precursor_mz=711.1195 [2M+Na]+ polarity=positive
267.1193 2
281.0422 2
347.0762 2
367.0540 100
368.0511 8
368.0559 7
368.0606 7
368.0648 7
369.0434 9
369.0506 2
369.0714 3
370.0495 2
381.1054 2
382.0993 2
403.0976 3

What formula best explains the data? C17H16N2O2S2. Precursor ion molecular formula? C34H32N4NaO4S4+. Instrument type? Bruker timsTOF Pro 2. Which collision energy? stepped 20/40/60 eV. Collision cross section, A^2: 254.8.
